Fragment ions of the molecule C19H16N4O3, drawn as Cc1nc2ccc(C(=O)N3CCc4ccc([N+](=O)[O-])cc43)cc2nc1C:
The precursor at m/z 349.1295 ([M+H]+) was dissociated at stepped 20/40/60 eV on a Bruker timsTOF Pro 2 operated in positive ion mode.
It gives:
117.058 3 C8H7N+
130.066 4 C9H8N+
142.053 4 C9H6N2+
157.077 28 C10H9N2+
158.084 43 C10H10N2+
185.072 48 C11H9N2O+
303.138 2 C19H17N3O+
349.131 100 C19H17N4O3+
CCS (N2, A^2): 182.8
